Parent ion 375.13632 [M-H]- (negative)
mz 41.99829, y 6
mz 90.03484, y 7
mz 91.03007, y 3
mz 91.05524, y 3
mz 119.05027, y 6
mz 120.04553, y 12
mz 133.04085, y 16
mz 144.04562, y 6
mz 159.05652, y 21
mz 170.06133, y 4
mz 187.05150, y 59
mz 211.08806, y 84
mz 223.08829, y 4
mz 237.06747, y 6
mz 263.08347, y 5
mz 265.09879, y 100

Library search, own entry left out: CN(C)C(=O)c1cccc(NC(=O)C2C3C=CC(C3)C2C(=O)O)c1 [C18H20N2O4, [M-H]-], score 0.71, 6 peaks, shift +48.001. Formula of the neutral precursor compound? C22H20N2O4. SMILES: c1ccccc1C(=O)Nc1cccc(NC(=O)C2C3CC4OC(=O)C2C4C3)c1. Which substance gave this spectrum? 2-oxo-N-{3-[(phenylcarbonyl)amino]phenyl}hexahydro-2H-3,5-methanocyclopenta[b]furan-7-carboxamide. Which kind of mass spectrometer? Orbitrap ID-X. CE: NCE 60%.
